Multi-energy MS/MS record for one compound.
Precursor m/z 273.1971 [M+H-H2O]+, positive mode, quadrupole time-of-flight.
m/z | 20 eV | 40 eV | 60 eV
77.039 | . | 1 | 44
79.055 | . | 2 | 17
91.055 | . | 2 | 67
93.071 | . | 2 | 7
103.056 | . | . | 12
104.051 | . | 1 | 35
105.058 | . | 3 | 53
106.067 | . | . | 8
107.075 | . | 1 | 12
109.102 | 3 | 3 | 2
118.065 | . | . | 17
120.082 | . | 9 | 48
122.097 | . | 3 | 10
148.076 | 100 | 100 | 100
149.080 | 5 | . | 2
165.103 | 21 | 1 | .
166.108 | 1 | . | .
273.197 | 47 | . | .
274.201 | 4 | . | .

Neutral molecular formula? C17H26N2O2
Identify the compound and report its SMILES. CN(C)c1ccc(C(=O)NCC(C)(O)C2CCCC2)cc1
Substance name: N-(2-cyclopentyl-2-hydroxypropyl)-4-(dimethylamino)benzamide
